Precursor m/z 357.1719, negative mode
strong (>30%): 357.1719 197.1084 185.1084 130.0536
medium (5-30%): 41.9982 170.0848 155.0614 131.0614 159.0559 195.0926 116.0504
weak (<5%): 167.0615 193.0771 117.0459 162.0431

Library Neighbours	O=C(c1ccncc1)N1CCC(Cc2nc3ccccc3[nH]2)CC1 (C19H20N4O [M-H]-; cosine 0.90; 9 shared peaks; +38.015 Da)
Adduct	[M-H]-
Neutral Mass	358.1794
Formula	C22H22N4O
Fragments	197.1084 C13H13N2-, 185.1084 C12H13N2-, 170.0848 C11H10N2-, 130.0536 C8H6N2-, 41.9982 CNO-
Name	4-{4-[(1H-1,3-benzodiazol-2-yl)methyl]piperidine-1-carbonyl}-3-methylbenzonitrile
Smiles	Cc1cc(C#N)ccc1C(=O)N1CCC(Cc2nc3ccccc3[nH]2)CC1
Instrument	Orbitrap ID-X, MSn scans merged into one pseudo-MS2
Collision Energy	stepped or merged NCE 20/40/45/60
